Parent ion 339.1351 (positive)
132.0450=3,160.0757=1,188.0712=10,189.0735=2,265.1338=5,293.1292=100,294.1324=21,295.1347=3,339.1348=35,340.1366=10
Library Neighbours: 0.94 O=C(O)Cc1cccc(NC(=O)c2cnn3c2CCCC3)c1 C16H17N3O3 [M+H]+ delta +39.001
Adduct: [M+H]+
Candidate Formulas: C17H23FN2S2 (-2.5 ppm), C19H18N2O4 (+3.4 ppm), C19H18F4O (-4.6 ppm), C9H16F2N8O4 (+4.6 ppm); 69 CHNOPSFCl formulas within 10 ppm
Formula: C19H18N2O4
Smiles: CN1C(=O)CCc2cc(C(=O)Nc3cccc(CC(=O)O)c3)ccc21
Instrument: Bruker timsTOF Pro 2
Collision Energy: 20 eV
Ccs: 185.7
